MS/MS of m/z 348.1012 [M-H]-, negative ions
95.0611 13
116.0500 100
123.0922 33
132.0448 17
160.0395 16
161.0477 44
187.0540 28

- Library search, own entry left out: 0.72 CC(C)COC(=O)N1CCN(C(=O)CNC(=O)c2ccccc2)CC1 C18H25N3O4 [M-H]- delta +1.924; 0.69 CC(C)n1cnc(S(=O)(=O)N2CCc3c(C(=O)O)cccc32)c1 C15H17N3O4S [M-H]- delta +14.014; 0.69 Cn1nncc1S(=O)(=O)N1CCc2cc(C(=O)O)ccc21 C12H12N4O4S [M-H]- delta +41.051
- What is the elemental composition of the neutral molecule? C16H19N3O4S
- Identify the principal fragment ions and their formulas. 187.0540 C7H11N2O2S-, 161.0477 C9H7NO2-, 132.0448 C8H6NO-, 123.0922 C7H11N2-, 116.0500 C8H6N-, 95.0611 C5H7N2-
- functional_groups: carboxylic acid; aniline nitrogen; sulfonamide; benzene ring; pyrazole
- Which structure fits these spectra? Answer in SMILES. CCn1nc(C)c(S(=O)(=O)N2CCc3cc(C(=O)O)ccc32)c1C
- MS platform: Orbitrap ID-X
- Energy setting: NCE 60
